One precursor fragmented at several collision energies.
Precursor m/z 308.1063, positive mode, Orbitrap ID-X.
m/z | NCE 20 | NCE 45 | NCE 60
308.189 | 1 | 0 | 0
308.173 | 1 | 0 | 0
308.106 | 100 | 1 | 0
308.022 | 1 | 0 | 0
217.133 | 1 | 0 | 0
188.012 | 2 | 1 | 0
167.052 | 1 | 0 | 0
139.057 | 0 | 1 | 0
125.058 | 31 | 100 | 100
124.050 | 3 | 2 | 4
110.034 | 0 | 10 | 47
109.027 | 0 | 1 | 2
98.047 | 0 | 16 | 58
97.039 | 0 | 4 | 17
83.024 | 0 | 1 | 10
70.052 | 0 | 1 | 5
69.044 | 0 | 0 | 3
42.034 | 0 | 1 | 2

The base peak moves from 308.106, C14H18N3O3S+, at the lowest energy to 125.058, C5H7N3O+, at the highest.
Q: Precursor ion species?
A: [M+H]+
Q: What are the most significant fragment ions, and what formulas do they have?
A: 125.058 C5H7N3O+, 110.034 C4H4N3O+, 97.039 C4H5N2O+
Q: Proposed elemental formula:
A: C14H17N3O3S
Q: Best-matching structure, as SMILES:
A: c1(OC)ncc(NS(=O)(=O)c2c(C)cc(C)cc2C)cn1
